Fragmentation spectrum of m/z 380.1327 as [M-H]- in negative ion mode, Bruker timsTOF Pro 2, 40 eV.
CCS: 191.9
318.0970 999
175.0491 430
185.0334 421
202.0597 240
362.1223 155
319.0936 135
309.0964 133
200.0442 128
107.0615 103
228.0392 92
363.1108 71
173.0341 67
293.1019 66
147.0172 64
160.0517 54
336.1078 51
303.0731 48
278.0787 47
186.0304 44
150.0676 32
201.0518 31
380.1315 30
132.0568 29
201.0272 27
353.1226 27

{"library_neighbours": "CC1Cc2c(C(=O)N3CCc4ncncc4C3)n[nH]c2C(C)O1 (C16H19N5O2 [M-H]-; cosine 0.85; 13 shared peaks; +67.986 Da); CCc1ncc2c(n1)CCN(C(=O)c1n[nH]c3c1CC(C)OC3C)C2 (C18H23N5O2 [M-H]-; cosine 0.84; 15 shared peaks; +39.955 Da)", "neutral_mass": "381.1413", "candidate_formulas": "C12H27ClF2N3O4P (+1.0 ppm), C17H18F3N5O2 (-3.4 ppm), C12H24N5O7P (-3.6 ppm); 102 CHNOPSFCl formulas within 10 ppm", "formula": "C17H18F3N5O2", "smiles": "CC1Cc2c(C(=O)N3CCc4nc(C(F)(F)F)ncc4C3)n[nH]c2C(C)O1"}
